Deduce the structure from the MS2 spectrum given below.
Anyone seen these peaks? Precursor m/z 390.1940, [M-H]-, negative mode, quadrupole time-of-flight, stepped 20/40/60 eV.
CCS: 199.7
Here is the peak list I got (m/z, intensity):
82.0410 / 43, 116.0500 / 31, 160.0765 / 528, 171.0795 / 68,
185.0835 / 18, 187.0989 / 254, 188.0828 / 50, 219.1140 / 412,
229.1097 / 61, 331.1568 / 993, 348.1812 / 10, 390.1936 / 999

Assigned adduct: [M-H]-. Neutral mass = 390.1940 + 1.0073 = 391.2013 Da.
Taking C22H25N5O2 from the 64 candidates at 10 ppm (+1.2 ppm error, RDBE 13).
Fragments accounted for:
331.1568 C20H19N4O-, loss of C2H5NO
229.1097 C12H13N4O-, loss of C10H11NO
219.1140 C12H15N2O2-, loss of C10H9N3
187.0989 C10H11N4-, loss of C12H13NO2
160.0765 C10H10NO-, loss of C12H14N4O
116.0500 C8H6N-, loss of C14H18N4O2
82.0410 C3H4N3-, loss of C19H20N2O2
Fragment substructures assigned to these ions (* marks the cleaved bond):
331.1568 *C(CC(=O)NC(c1ccccc1)c1n[nH]c(C)n1)c1ccc(C)cc1
229.1097 *CC(=O)NC(c1ccccc1)c1n[nH]c(C)n1
219.1140 *NC(=O)CC(NC(C)=O)c1ccc(C)cc1
187.0989 *NC(c1ccccc1)c1n[nH]c(C)n1
Correct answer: CC(=O)NC(CC(=O)NC(c1ccccc1)c1n[nH]c(C)n1)c1ccc(C)cc1 with formula C22H25N5O2
